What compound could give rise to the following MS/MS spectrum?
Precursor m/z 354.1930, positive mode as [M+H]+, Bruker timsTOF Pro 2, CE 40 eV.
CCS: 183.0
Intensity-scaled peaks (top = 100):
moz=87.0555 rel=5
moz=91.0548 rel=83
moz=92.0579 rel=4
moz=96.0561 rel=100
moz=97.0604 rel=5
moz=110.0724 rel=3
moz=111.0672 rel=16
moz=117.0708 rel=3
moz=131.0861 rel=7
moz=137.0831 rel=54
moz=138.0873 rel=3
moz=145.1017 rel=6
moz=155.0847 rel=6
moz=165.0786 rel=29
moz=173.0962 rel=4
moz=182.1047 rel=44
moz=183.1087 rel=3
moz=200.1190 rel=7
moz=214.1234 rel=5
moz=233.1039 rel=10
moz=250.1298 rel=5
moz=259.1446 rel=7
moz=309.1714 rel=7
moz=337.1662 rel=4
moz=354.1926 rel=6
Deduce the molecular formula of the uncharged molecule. C19H23N5O2. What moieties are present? amide, benzene ring. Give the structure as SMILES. Cc1nnc2n1CC(C(N)=O)N(C(=O)CC1CC(c3ccccc3)C1)C2.
